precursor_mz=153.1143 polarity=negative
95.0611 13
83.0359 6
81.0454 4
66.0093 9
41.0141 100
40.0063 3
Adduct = [M-H]-
Neutral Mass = 154.1218
Formula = C7H14N4
Precursor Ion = C7H13N4-
Fragments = 95.0611 C5H7N2-, 83.0359 C2H3N4-, 81.0454 C4H5N2-, 66.0093 C2N3-, 41.0141 CHN2-
Class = Organonitrogen compounds / Guanidines
Smiles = CCC(C)(C)N=C(N)NC#N
Name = Guancydine
Instrument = Orbitrap ID-X
Collision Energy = NCE 60
